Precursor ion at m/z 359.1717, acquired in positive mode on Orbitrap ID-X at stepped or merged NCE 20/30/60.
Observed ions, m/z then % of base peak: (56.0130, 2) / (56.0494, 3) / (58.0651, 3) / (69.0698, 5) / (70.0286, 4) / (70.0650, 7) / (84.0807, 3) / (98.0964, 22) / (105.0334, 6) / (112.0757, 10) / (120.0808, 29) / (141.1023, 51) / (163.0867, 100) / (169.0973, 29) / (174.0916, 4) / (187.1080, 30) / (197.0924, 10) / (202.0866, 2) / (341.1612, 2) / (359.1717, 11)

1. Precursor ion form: [M+H]+
2. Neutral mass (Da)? 358.1641
3. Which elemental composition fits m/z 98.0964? C6H12N+
4. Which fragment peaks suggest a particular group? 105.0334 = benzoyl
5. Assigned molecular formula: C18H22N4O4
6. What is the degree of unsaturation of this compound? 10
7. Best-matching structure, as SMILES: CCC1(CC)NC(=O)N(CC(=O)Nc2ccc3c(c2)C(=O)NCC3)C1=O
